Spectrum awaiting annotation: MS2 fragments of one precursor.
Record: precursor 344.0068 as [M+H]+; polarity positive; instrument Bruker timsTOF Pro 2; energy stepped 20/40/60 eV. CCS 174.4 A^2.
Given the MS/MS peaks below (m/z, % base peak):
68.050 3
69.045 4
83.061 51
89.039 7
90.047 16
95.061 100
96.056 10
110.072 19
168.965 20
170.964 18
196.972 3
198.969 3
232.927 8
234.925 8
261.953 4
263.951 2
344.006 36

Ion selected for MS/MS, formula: C12H15BrN3O2S+. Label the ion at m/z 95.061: C5H7N2+. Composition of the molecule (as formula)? C12H14BrN3O2S. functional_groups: sulfonamide; benzene ring; pyrazole; aryl bromide. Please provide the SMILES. Cc1ccc(Br)c(S(=O)(=O)NCc2cnn(C)c2)c1. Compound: 2-bromo-5-methyl-N-[(1-methyl-1H-pyrazol-4-yl)methyl]benzene-1-sulfonamide.
